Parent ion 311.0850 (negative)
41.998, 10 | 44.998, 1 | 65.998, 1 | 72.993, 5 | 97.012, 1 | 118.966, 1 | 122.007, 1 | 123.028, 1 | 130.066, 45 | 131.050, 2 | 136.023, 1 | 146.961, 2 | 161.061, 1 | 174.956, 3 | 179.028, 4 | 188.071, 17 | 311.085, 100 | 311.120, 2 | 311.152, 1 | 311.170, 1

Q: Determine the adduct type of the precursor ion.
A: [M-H]-
Q: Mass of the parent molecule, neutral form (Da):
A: 312.0932
Q: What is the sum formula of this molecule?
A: C17H16N2O2S
Q: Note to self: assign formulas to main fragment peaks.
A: 179.028 C8H7N2OS-, 130.066 C9H8N-, 41.998 CNO-
Q: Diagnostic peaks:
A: 41.998 = cyanate
Q: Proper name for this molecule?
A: 2-(4-METHYLPHENYL)-N-[3-(5-METHYLTHIOPHEN-2-YL)-1,2-OXAZOL-5-YL]ACETAMIDE
Q: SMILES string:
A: Cc1ccc(CC(=O)Nc2cc(-c3ccc(C)s3)no2)cc1
Q: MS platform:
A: Orbitrap ID-X
Q: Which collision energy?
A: stepped or merged NCE 20/45/60
